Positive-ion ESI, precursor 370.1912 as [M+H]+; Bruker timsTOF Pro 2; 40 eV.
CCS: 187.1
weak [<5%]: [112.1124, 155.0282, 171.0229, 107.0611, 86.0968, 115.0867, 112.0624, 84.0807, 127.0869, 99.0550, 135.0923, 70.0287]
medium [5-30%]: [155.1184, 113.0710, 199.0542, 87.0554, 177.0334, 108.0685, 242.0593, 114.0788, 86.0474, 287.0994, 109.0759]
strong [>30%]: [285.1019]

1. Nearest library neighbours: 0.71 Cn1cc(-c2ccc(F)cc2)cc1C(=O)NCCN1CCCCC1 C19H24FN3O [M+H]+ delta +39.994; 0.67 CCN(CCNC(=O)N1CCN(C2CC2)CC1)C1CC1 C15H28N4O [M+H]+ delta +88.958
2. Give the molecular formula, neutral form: C16H27N5O3S
3. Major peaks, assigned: 285.1019 C11H17N4O3S+, 242.0593 C9H12N3O3S+, 155.1184 C8H15N2O+, 113.0710 C5H9N2O+, 112.1124 C7H14N+, 109.0759 C6H9N2+, 108.0685 C6H8N2+, 87.0554 C3H7N2O+
4. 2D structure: CCN(CCNC(=O)N1CCS(=O)(=O)CC1c1cnn(C)c1)C1CC1
